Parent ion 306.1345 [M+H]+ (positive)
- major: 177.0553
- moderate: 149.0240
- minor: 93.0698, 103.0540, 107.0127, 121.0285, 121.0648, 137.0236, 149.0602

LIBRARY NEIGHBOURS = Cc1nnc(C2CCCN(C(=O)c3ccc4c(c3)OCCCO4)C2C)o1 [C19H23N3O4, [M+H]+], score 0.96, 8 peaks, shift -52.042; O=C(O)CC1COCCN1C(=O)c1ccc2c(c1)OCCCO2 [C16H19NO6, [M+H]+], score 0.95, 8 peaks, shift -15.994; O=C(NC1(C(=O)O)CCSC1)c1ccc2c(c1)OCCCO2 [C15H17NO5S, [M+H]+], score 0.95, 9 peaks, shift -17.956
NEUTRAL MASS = 305.1263
CANDIDATE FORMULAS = C13H20FNO6 (-0.8 ppm), C16H19NO5 (+3.0 ppm), C17H20FNOS (+7.4 ppm), C8H22Cl2FN7 (-8.4 ppm), C11H17F2N5O3 (-8.9 ppm); 29 CHNOPSFCl formulas within 10 ppm
FORMULA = C16H19NO5
FRAGMENTS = 177.0553 C10H9O3+, 149.0240 C8H5O3+, 137.0236 C7H5O3+
RDBE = 8
SMILES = c1cc2c(cc1C(=O)N1CCCC(C(=O)O)C1)OCCCO2
INSTRUMENT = Bruker timsTOF Pro 2
COLLISION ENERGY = 40 eV
CCS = 170.4
